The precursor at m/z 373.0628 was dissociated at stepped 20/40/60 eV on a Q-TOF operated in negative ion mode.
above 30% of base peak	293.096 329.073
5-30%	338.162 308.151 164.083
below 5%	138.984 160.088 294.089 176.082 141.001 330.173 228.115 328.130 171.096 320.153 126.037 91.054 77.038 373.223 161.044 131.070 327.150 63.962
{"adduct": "[M-H]-", "formula": "C15H19ClN2O5S", "smiles": "O=C(O)c1ccc(S(=O)(=O)NCC2(N3CCOCC3)CC2)cc1Cl"}
